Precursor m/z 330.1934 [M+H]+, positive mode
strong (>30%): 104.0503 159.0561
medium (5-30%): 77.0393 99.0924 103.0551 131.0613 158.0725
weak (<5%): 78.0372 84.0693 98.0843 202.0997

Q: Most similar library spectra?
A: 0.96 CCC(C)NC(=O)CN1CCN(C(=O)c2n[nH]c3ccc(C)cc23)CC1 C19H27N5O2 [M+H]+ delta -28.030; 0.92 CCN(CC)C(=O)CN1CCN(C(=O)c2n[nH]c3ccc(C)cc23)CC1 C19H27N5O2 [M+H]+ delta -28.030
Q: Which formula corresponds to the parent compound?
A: C17H23N5O2
Q: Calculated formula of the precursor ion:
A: C17H24N5O2+
Q: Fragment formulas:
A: 159.0561 C9H7N2O+; 131.0613 C8H7N2+; 77.0393 C6H5+
Q: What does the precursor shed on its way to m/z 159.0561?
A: C8H17N3O
Q: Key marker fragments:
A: 77.0393 = phenyl
Q: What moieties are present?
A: amide, tertiary amine, benzene ring, piperazine, pyrazole
Q: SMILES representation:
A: CCNC(=O)CN1CCN(C(=O)c2n[nH]c3ccc(C)cc23)CC1
Q: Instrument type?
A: Bruker timsTOF Pro 2
Q: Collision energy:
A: 60 eV
